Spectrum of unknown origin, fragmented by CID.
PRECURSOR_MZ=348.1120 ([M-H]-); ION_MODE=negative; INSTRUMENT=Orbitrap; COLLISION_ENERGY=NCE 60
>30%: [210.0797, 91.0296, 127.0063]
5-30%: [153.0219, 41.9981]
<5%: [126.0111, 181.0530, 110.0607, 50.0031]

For [M-H]- the neutral molecule weighs 348.1120 + 1.0073 = 349.1193.
Accurate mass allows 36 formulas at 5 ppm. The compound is C17H20ClN3O3 (-0.1 ppm, 9 rings plus double bonds).
Observed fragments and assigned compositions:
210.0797 C10H13ClN3-, loss of C7H6O3
153.0219 C7H6ClN2-, loss of C10H13NO3
127.0063 C5H4ClN2-, loss of C12H15NO3
126.0111 C6H5ClN-, loss of C11H14N2O3
91.0296 C5H3N2-, loss of C12H16ClNO3
41.9981 CNO-, loss of C16H19ClN2O2; cyanate
Assign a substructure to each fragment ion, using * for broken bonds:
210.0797 *N1CCC(Nc2ncccc2Cl)CC1
127.0063 *Nc1ncccc1Cl
91.0296 *Nc1ncccc1*
Assigned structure O=C(O)C1(C(=O)N2CCC(Nc3ncccc3Cl)CC2)CC=CC1; molecular formula C17H20ClN3O3.
